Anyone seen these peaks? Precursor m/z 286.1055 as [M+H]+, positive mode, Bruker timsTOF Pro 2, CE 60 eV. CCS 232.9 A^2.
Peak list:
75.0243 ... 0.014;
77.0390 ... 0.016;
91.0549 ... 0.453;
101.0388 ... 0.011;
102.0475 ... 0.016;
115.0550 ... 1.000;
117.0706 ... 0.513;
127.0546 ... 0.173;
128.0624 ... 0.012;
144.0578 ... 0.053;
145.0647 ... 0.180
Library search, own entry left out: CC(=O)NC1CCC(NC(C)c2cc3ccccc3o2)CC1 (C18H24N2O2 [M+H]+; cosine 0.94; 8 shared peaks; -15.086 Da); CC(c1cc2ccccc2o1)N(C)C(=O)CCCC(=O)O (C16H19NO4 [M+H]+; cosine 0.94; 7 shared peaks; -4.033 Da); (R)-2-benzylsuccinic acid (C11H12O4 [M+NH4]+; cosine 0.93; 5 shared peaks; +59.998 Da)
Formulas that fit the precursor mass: C9H12FN7O3 (-1.2 ppm), C14H14F3NO2 (+2.0 ppm), C11H15F4NO3 (-2.0 ppm); 33 CHNOPSFCl formulas within 10 ppm
Identify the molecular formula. C14H14F3NO2
Peak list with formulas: 145.0647 C10H9O+; 127.0546 C10H7+
Please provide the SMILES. CC(c1cc2ccccc2o1)N(C)C(=O)CC(F)(F)F
